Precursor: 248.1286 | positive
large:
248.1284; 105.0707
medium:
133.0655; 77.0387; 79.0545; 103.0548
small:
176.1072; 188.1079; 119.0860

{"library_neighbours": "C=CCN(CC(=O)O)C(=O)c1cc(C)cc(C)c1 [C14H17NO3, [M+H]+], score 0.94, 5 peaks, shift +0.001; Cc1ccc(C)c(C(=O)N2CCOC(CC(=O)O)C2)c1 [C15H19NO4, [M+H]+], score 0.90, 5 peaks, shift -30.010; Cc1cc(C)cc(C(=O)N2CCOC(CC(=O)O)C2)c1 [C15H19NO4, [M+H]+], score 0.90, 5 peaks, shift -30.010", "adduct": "[M+H-CH3OH]+", "formula": "C15H21NO4", "fragments": "176.1072 C11H14NO+; 133.0655 C9H9O+; 105.0707 C8H9+; 103.0548 C8H7+; 77.0387 C6H5+", "diagnostic_ions": "77.0387 = phenyl", "smiles": "COCCN(CCC(=O)O)C(=O)c1cc(C)cc(C)c1", "instrument": "Bruker timsTOF Pro 2", "collision_energy": "stepped 20/40/60 eV", "ccs": "155.9"}
